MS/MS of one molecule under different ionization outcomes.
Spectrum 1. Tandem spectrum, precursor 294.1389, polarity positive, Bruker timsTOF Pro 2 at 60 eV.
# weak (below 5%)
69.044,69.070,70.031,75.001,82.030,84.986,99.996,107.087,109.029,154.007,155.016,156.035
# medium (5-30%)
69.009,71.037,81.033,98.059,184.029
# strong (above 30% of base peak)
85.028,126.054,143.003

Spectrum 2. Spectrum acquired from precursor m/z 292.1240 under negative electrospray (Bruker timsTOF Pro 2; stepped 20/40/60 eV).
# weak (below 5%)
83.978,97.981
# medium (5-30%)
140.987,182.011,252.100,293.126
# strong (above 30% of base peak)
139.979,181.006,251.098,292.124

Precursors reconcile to 293.1316 from 294.1389 as [M+H]+; 293.1313 from 292.1240 as [M-H]-.
1. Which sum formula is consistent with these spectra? C13H19N5OS
2. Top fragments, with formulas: from the [M-H]- precursor, 251.098 C11H15N4OS-, 181.006 C5H3N5OS-
3. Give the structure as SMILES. Cc1nn2c(SCC3CCCCCC3)nnc2nc1O
